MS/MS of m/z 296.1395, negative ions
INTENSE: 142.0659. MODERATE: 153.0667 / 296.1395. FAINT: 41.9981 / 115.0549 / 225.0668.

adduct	[M-H]-
neutral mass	297.1477
formula	C17H19N3O2
fragments	153.0667 C7H9N2O2-; 142.0659 C10H8N-
rdbe	10
smiles	O=C(NCC(=O)N1CCCC1)Nc1ccc2ccccc2c1
instrument	Orbitrap ID-X
collision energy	merged NCE 15/20/60
